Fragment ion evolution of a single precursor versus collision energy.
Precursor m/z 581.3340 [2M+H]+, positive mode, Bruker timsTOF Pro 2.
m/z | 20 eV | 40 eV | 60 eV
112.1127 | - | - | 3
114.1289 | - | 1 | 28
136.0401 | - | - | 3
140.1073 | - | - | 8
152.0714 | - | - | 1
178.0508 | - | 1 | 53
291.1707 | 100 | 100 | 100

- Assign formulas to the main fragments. 291.1707 C16H23N2O3+; 178.0508 C9H8NO3+; 114.1289 C7H16N+
- Formula: C16H22N2O3
- 2D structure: CC(=O)Nc1ccc(O)c(C(=O)N2CCCCCCC2)c1
- Putative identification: N-[3-(azocane-1-carbonyl)-4-hydroxyphenyl]acetamide
